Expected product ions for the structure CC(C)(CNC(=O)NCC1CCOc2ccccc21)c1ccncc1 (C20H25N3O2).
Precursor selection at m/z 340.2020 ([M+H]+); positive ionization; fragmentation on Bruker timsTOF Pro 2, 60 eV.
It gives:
strong (>30%): 106.066 [C7H8N+] 107.074 [C7H9N+] 122.097 [C8H12N+]
medium (5-30%): 79.043 [C5H5N+] 80.051 [C5H6N+] 91.055 [C7H7+] 119.074 [C8H9N+] 120.082 [C8H10N+] 121.089 [C8H11N+] 134.097 [C9H12N+] 147.081 [C10H11O+]
weak (<5%): 118.066 [C8H8N+]
CCS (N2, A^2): 173.3
